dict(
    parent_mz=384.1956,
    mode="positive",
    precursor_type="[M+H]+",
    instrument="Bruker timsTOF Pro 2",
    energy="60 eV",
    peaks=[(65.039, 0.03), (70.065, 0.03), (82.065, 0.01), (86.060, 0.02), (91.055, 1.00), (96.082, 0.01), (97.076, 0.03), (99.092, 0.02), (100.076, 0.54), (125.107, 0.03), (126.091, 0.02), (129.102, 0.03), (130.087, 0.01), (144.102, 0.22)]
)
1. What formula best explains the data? C18H29N3O4S
2. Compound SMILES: O=S(=O)(Cc1ccccc1)N1CCN(CC(O)CN2CCOCC2)CC1
3. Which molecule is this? 1-(morpholin-4-yl)-3-(4-phenylmethanesulfonylpiperazin-1-yl)propan-2-ol
